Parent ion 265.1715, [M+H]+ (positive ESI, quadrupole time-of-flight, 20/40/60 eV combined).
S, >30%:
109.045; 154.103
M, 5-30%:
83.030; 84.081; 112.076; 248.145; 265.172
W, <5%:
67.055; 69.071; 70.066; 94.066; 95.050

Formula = C15H21FN2O
Smiles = CCN(Cc1cccc(F)c1)C(=O)C1CCCC1N
